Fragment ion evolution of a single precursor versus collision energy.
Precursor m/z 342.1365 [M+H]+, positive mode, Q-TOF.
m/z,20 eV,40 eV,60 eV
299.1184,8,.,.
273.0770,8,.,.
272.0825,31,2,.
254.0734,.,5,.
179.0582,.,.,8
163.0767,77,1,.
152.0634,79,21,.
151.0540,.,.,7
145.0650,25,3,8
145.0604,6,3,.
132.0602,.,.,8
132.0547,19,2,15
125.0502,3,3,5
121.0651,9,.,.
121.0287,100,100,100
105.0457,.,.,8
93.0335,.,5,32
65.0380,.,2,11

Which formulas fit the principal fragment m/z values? 163.0767 C10H11O2+; 145.0650 C10H9O+; 121.0287 C7H5O2+; 93.0335 C6H5O+; 65.0380 C5H5+
Molecular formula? C17H16FN5O2
Please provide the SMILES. CC(C)Oc1ccccc1C(=O)Nc1cc(-n2cnnn2)ccc1F
